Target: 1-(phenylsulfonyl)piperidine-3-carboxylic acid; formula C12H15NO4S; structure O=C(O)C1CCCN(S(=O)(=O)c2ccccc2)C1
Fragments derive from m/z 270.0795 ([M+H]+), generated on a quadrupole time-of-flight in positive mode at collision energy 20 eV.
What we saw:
strong (>30%): 224.0746
medium (5-30%): 170.0278 252.0698 141.0012
